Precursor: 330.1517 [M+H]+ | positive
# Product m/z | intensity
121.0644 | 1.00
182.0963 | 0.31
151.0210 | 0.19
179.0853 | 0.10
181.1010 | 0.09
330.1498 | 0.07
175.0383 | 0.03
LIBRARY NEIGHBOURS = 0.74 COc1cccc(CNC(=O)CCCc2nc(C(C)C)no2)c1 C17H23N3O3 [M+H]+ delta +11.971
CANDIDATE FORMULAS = C19H23NO2S (-1.6 ppm), C16H21F2NO4 (+1.7 ppm), C13H22F3NO5 (-1.8 ppm), C12H23N7S2 (-3.7 ppm); 20 CHNOPSFCl formulas within 5 ppm
FORMULA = C19H23NO2S
PRECURSOR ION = C19H24NO2S+
INSTRUMENT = Orbitrap ID-X
COLLISION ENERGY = NCE 30%
